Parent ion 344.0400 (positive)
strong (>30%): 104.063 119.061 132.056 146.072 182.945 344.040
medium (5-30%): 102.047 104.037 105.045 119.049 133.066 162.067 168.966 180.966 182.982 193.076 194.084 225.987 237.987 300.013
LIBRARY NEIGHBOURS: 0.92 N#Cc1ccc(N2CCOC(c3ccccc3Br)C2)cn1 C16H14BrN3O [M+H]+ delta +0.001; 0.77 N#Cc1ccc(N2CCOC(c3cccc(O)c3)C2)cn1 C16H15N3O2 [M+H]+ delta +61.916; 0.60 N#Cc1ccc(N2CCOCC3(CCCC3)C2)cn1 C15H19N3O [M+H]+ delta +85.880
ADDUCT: [M+H]+
FORMULA: C16H14BrN3O
FRAGMENTS: 182.945 C7H4BrO+, 146.072 C8H8N3+, 132.056 C7H6N3+, 119.061 C7H7N2+, 104.063 C8H8+
GROUPS: nitrile; benzene ring; pyridine; morpholine; aryl bromide
SMILES: N#Cc1ccc(N2CCOC(c3cccc(Br)c3)C2)cn1
INSTRUMENT: Bruker timsTOF Pro 2
COLLISION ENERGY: 40 eV
CCS: 175.7
